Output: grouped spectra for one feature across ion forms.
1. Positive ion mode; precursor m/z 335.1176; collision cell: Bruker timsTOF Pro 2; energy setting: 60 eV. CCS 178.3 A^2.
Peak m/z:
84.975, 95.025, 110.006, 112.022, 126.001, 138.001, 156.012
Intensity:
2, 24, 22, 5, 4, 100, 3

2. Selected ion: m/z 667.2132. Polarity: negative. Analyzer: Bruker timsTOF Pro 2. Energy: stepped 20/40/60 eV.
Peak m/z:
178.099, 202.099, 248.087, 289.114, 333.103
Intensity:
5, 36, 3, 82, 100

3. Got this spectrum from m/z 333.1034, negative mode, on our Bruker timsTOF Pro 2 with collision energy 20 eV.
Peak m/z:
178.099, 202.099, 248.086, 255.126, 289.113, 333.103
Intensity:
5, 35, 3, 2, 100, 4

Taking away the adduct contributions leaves 334.1103 from 335.1176 as [M+H]+; 334.1102 from 667.2132 as [2M-H]-; 334.1107 from 333.1034 as [M-H]-.
Formula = C15H18N4O3S
Fragments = from the [M+H]+ precursor, 138.001 C6H4NOS+; 126.001 C5H4NOS+; 112.022 C5H6NS+; 110.006 C5H4NS+; 95.025 C4H3N2O+
Smiles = O=C(O)c1csc(CCNC(=O)c2ccnn2C2CCCC2)n1
Name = 2-{2-[(1-cyclopentyl-1H-pyrazol-5-yl)formamido]ethyl}-1,3-thiazole-4-carboxylic acid
